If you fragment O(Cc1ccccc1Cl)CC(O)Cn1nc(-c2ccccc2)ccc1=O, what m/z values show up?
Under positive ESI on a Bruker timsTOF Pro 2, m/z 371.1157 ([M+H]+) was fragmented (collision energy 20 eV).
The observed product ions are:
125.0157 0.89, 173.0718 0.10, 229.0978 1.00, 245.0924 0.03, 353.1055 0.13, 371.1159 0.23
